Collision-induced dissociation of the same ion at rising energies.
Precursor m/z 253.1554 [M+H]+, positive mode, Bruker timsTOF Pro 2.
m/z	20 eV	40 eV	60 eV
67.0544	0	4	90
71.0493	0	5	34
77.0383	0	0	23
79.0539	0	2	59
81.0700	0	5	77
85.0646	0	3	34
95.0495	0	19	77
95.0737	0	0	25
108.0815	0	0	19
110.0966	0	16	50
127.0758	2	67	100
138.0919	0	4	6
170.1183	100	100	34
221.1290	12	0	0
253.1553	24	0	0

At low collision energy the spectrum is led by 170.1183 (C9H16NO2+); at high energy, 127.0758 (C7H11O2+) takes over.
Q: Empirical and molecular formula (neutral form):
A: C13H20N2O3
Q: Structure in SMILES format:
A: COC(=O)C1CCN(Cc2ncc(C)o2)CC1C
